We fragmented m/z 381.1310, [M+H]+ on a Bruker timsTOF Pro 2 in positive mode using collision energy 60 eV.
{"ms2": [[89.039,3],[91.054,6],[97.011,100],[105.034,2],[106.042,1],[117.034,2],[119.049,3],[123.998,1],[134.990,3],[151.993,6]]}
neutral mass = 380.1228
formula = C18H24N2O3S2
rdbe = 8
groups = amide; sulfonamide; benzene ring; thiophene
smiles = CCN(CC)S(=O)(=O)c1cc(C(=O)N(C)Cc2cccs2)ccc1C
